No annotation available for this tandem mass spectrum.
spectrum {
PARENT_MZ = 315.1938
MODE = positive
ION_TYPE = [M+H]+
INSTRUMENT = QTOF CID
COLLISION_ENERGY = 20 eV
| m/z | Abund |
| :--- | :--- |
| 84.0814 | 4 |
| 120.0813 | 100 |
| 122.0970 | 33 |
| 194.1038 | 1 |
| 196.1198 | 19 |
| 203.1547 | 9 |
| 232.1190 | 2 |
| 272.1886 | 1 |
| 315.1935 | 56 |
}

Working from [M+H]+: M = 315.1938 - 1.0073 = 314.1865 Da.
Formula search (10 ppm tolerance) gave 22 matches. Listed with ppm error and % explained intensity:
C13H23FN6O2 -0.4 ppm, 96%
C16H22N6O +3.2 ppm, 96%
C16H30N2S2 +4.7 ppm, 91%
C13H26N6OS -7.5 ppm, 96%
Rather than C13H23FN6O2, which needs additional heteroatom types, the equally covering C16H22N6O is selected (+3.2 ppm, RDBE 9).
Fragment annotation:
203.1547 C13H19N2+, loss of C3H4N4O
196.1198 C8H14N5O+, loss of C8H9N
122.0970 C8H12N+, loss of C8H11N5O
120.0813 C8H10N+, loss of C8H13N5O
84.0814 C5H10N+, loss of C11H13N5O; tetrahydropyridinium (piperidine type)
Fragment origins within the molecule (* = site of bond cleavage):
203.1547 *C1CCCN(Cc2ccc(C)nc2C)C1
196.1198 *N1CCCC(n2cnc(C(N)=O)n2)C1
122.0970 *Cc1ccc(C)nc1C
120.0813 *Cc1ccc(C)nc1C
The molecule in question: 1-{1-[(2,6-dimethylpyridin-3-yl)methyl]piperidin-3-yl}-1H-1,2,4-triazole-3-carboxamide (C16H22N6O), SMILES Cc1ccc(CN2CCCC(n3cnc(C(N)=O)n3)C2)c(C)n1.
